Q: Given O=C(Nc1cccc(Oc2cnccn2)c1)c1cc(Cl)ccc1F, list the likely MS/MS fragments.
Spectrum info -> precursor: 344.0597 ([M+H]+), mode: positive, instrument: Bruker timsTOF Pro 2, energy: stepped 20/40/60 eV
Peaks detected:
156.986:1.00 / 344.060:0.94 / 128.991:0.41 / 326.050:0.19 / 116.050:0.12 / 171.056:0.09 / 298.055:0.07 / 108.985:0.06 / 143.061:0.06 / 89.039:0.03
Ion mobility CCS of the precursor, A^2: 175.3
